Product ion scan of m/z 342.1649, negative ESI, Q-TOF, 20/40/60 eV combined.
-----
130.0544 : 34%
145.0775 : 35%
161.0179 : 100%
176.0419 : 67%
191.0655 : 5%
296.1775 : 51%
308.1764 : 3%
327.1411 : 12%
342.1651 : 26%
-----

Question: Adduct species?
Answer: [M-H]-
Question: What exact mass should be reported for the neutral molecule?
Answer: 343.1718
Question: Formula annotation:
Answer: C19H25N3OS
Question: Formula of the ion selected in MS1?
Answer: C19H24N3OS-
Question: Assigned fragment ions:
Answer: 296.1775 C18H22N3O-, 176.0419 C9H8N2S-, 161.0179 C8H5N2S-
Question: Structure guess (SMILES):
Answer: CSCc1nc2ccccc2n1CC(=O)NCCC1=CCCCC1
